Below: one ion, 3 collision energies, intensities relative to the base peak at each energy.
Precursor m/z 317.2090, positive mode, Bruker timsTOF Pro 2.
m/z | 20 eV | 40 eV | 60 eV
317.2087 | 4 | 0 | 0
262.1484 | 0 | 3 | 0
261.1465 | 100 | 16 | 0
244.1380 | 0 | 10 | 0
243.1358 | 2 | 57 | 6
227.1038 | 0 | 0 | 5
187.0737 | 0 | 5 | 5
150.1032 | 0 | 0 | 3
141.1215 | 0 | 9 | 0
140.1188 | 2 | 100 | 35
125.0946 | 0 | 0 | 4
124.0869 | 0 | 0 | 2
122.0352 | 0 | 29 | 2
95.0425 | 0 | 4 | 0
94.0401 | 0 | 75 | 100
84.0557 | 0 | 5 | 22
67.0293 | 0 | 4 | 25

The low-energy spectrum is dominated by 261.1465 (C12H17N6O+), the high-energy spectrum by 94.0401 (C4H4N3+).
PRECURSOR_TYPE: [M+H]+
Provide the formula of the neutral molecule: C16H24N6O
Assigned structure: CC(C)(C)c1cc(NC(=O)c2nccnc2N)n(C(C)(C)C)n1
